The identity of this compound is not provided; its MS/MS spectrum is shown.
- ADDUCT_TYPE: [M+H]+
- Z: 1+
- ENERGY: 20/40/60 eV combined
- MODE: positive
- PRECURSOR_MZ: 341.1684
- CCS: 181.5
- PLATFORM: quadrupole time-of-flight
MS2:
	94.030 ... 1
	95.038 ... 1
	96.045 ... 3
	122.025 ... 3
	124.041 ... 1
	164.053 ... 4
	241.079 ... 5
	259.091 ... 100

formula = C17H22F2N2O3
smiles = O=C(c1ccnc(OC2CCCCC2)c1)N1CCOC(C(F)F)C1
name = 4-[2-(cyclohexyloxy)pyridine-4-carbonyl]-2-(difluoromethyl)morpholine
